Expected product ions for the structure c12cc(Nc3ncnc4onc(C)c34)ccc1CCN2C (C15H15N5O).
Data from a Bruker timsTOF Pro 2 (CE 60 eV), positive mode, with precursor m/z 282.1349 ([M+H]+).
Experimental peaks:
Strong [above 30% of base peak] at m/z 117.0576 [C8H7N+],130.0657 [C9H8N+],131.0722 [C9H9N+],132.0792 [C9H10N+],169.0756,196.0857.
Medium [5-30%] at m/z 91.0546 [C7H7+],116.0504 [C8H6N+],147.0922 [C9H11N2+],155.0607,156.0696,157.0744,172.0884,181.0640,184.0883.
CCS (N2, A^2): 169.6
